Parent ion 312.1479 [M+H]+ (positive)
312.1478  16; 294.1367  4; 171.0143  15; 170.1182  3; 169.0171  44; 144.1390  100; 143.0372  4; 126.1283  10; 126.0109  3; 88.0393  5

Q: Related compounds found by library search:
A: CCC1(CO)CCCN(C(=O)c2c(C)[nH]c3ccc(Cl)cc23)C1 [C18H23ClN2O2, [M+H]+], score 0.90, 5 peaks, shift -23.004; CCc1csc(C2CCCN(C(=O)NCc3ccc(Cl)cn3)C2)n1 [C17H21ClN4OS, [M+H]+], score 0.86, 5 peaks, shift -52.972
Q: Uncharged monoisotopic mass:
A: 311.1401
Q: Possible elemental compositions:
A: C12H25NO6S (+1.2 ppm), C15H22ClN3O2 (+1.8 ppm), C12H23ClFN3O3 (-1.8 ppm), C13H18F5N3 (-4.7 ppm), C10H19F6N3O (-8.4 ppm); 30 CHNOPSFCl formulas within 10 ppm
Q: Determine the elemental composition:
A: C15H22ClN3O2
Q: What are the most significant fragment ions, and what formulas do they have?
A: 294.1367 C15H21ClN3O+, 169.0171 C7H6ClN2O+, 144.1390 C8H18NO+, 143.0372 C6H8ClN2+, 126.1283 C8H16N+
Q: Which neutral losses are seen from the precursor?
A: H2O (water) to 294.1367
Q: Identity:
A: 1-[(5-chloropyridin-2-yl)methyl]-3-[(2-hydroxycyclohexyl)methyl]-3-methylurea
Q: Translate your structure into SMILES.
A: CN(CC1CCCCC1O)C(=O)NCc1ccc(Cl)cn1
Q: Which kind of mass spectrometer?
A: Bruker timsTOF Pro 2
Q: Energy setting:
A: 20 eV
Q: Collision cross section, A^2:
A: 173.2
